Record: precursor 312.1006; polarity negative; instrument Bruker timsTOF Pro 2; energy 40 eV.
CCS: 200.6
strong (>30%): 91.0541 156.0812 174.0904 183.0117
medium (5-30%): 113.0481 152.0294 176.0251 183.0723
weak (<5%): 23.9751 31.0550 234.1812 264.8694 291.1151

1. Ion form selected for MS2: [M-H]-
2. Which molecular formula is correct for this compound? C15H20ClNO4
3. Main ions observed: 113.0481 C5H7NO2-; 91.0541 C7H7-
4. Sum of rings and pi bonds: 6
5. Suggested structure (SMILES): O(CC)CC1CN(Cc2cc(C(=O)O)ccc2Cl)CCO1
